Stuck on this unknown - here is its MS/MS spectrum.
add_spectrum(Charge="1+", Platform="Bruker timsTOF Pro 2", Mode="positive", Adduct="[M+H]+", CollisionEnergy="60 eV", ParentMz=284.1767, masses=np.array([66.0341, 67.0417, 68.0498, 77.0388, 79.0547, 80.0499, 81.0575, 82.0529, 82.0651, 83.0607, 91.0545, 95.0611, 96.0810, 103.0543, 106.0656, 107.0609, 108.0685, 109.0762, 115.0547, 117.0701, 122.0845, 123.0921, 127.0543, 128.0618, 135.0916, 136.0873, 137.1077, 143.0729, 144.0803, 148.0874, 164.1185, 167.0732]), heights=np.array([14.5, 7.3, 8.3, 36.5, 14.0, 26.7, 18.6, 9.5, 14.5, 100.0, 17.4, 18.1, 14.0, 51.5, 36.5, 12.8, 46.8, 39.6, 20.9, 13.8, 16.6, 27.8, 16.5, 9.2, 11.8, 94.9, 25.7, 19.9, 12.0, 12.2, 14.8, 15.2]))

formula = C17H21N3O
name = 4-(2,6-dimethylpyrimidin-4-yl)-2-methyl-6-phenylmorpholine
smiles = Cc1cc(N2CC(C)OC(c3ccccc3)C2)nc(C)n1
